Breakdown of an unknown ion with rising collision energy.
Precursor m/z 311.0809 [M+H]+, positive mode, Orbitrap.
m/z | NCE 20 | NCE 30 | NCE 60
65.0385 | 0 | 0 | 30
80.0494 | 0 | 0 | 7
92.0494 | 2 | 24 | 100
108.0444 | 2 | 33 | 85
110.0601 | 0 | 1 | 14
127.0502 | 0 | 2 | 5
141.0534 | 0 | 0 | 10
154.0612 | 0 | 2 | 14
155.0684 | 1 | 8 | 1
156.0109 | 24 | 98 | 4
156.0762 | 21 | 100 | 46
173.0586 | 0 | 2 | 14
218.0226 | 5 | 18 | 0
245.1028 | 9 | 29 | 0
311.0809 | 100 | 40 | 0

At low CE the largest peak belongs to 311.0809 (C12H15N4O4S+); by high CE, 92.0494 (C6H6N+) is largest.
Top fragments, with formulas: 218.0226 C6H8N3O4S+, 156.0762 C6H10N3O2+, 156.0109 C6H6NO2S+, 154.0612 C6H8N3O2+, 141.0534 C5H7N3O2+, 92.0494 C6H6N+. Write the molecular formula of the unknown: C12H14N4O4S. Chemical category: Benzenoids > Benzene and substituted derivatives > Benzenesulfonamides. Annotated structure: COc1cc(NS(=O)(=O)c2ccc(N)cc2)nc(OC)n1. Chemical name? sulfadimethoxine.
